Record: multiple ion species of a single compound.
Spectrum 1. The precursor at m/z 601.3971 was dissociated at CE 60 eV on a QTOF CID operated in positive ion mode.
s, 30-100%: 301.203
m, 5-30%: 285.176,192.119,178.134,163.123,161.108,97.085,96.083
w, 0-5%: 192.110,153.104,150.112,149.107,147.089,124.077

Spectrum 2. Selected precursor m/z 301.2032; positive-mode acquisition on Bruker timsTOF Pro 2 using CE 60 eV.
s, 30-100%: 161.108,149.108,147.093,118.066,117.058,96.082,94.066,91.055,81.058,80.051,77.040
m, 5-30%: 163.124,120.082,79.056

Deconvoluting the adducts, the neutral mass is 300.1949 from 601.3971 as [2M+H]+, 300.1959 from 301.2032 as [M+H]+.
1. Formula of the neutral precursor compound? C17H24N4O
2. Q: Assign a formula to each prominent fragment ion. from the [M+H]+ precursor, 149.108 C9H13N2+, 147.093 C9H11N2+, 118.066 C8H8N+, 96.082 C6H10N+, 94.066 C6H8N+
3. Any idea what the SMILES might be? CN(C)c1nccc2c1CN(C(=O)C13CCC1CNC3)CC2
4. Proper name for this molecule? rac-7-[(1R,5R)-3-azabicyclo[3.2.0]heptane-1-carbonyl]-N,N-dimethyl-5,6,7,8-tetrahydro-2,7-naphthyridin-1-amine
